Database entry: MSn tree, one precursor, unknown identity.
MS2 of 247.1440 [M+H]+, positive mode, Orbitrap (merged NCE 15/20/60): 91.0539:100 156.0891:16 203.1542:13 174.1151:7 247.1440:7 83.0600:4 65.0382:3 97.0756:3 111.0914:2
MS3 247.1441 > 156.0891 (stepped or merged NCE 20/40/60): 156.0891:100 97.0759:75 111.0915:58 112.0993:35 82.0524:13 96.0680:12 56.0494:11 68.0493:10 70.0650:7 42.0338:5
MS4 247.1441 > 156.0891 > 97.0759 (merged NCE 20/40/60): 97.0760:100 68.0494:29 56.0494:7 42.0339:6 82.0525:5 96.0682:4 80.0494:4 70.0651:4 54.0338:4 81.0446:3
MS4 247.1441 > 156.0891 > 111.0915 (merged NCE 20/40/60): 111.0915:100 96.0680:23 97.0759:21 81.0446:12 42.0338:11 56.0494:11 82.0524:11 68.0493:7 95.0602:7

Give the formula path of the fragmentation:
C14H19N2O2+ -(C7H7)-> C7H12N2O2+ -(C2H3O2)-> C5H9N2+
C14H19N2O2+ -(C7H7)-> C7H12N2O2+ -(CHO2)-> C6H11N2+
Molecular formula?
C14H18N2O2
2D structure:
C1CNC2(CC2)CN1C(=O)OCc1ccccc1
